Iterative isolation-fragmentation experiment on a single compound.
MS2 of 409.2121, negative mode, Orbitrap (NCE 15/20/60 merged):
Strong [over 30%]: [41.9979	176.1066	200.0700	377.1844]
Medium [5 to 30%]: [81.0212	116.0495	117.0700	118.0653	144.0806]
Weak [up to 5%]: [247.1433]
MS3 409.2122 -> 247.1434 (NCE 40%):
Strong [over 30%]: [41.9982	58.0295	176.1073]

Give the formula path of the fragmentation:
C24H29N2O4- -(C10H10O2)-> C14H19N2O2-
ADDUCT: [M-H]-
FORMULA: C24H30N2O4
SMILES: c1(C(=O)NCCC(=O)NC(Cc2ccccc2)C(=O)OC)ccc(C(C)(C)C)cc1
